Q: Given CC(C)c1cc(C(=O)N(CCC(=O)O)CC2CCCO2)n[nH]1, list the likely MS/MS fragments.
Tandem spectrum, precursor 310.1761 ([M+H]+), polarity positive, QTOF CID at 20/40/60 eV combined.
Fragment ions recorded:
Intense (30-100%) | 137.072 [C7H9N2O+] 310.176 [C15H24N3O4+]
Moderate (5-30%) | 122.048 [C6H6N2O+] 174.113 [C8H16NO3+] 250.155 [C13H20N3O2+] 292.165 [C15H22N3O3+]
Faint (0-5%) | 94.053 [C5H6N2+] 114.092 [C6H12NO+] 156.103 [C8H14NO2+] 166.098 [C8H12N3O+] 208.109 [C10H14N3O2+] 226.119 [C10H16N3O3+] 238.155 [C12H20N3O2+]
CCS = 174.8
